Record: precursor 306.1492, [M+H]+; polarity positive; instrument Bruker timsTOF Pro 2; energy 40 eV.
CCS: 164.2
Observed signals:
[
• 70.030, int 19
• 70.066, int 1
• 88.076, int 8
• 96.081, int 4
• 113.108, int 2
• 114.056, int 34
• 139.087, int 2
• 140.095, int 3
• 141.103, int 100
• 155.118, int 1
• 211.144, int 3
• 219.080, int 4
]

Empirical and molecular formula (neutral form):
C12H23N3O4S
Elucidated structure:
CS(=O)(=O)NCC1CCCCN1C(=O)N1CCOCC1
